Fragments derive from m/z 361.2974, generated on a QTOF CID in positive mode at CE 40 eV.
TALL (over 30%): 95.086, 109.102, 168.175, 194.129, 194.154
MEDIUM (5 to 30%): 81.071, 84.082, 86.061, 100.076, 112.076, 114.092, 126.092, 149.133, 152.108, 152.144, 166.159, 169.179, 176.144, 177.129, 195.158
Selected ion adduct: [M+H]+. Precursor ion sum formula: C21H37N4O+. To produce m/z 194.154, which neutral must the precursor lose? C9H17N3. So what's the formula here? C21H36N4O. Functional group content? urea; pyrazole. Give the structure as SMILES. C1CN(C(=O)NCCCc2c(C)nn(C)c2C)CCCC12CCCCC2.
